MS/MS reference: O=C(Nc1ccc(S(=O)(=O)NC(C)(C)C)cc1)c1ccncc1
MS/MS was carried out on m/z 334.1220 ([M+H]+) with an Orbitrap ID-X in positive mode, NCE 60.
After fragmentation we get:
	MZ 261.0331 INT 0.05 C12H9N2O3S+
	MZ 213.0661 INT 0.06
	MZ 199.0865 INT 0.07 C12H11N2O+
	MZ 198.0787 INT 0.09 C12H10N2O+
	MZ 197.0709 INT 0.91 C12H9N2O+
	MZ 169.0759 INT 0.05 C11H9N2+
	MZ 168.0680 INT 0.03
	MZ 106.0284 INT 1.00 C6H4NO+
	MZ 96.0440 INT 0.04
	MZ 93.0331 INT 0.43
	MZ 80.0491 INT 0.04 C5H6N+
	MZ 79.0412 INT 0.31 C5H5N+
	MZ 78.0334 INT 0.10 C5H4N+
	MZ 65.0382 INT 0.70
	MZ 57.0695 INT 0.17 C4H9+
